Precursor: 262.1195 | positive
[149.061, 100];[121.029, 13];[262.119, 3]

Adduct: [M+H]+
Candidate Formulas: C10H16FN3O4 (-1.0 ppm), C13H15N3O3 (+3.4 ppm), C11H17F2N3S (+4.2 ppm), C13H15F4N (-7.0 ppm), C7H16N7O2P (+7.3 ppm); 15 CHNOPSFCl formulas within 10 ppm
Formula: C13H15N3O3
Smiles: CCOc1ccc(C(=O)Nc2nonc2CC)cc1
Instrument: Bruker timsTOF Pro 2
Collision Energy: 20 eV
Ccs: 159.6
